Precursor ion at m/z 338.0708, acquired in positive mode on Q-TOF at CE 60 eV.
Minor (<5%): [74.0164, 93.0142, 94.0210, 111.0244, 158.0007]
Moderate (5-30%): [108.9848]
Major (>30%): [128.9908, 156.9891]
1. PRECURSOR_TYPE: [M+H]+
2. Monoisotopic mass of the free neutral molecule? 337.0629
3. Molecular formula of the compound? C15H13ClFN3O3
4. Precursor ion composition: C15H14ClFN3O3+
5. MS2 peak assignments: 128.9908 C6H3ClF+
6. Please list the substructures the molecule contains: amide, benzene ring, pyrrolidine, pyrimidine, aryl fluoride, aryl chloride
7. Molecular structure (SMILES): O=C(c1cc(F)ccc1Cl)N1CCC(c2cc(=O)[nH]c(=O)[nH]2)C1
8. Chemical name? 6-[1-(2-chloro-5-fluorobenzoyl)pyrrolidin-3-yl]-1,2,3,4-tetrahydropyrimidine-2,4-dione
